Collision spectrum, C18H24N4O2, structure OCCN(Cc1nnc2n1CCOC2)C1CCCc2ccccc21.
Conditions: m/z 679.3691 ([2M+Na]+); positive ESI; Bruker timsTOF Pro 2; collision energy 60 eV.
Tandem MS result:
INTENSE [above 30% of base peak]: 351.1791
MODERATE [5-30%]: 189.0760
